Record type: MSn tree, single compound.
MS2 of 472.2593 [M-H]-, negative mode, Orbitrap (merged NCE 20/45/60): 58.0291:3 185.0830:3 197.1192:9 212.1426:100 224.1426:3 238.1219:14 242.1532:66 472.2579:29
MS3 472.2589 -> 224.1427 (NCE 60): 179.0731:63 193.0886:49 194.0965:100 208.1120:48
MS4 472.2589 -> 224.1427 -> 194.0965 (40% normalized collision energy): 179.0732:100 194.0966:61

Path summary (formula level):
C29H34N3O3- -(C13H16N2O3)-> C16H18N- -(C2H6)-> C14H12N-
Molecular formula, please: C29H35N3O3
Predicted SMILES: CCc1cccc2c3c([nH]c12)C(CC)(CC(=O)NCC1CC(=O)N(Cc2ccccc2)C1)OCC3
